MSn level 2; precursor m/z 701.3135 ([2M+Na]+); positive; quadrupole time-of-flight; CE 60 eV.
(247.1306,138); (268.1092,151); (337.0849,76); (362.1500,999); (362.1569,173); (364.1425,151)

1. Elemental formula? C16H25N3O3S
2. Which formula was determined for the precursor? C32H50N6NaO6S2+
3. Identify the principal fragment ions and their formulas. 268.1092 C10H19N3NaO2S+
4. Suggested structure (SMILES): Cc1nn(CC(C)C)c(C)c1S(=O)(=O)N(C)C(C)c1ccco1
5. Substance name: N-[1-(furan-2-yl)ethyl]-N,3,5-trimethyl-1-(2-methylpropyl)-1H-pyrazole-4-sulfonamide
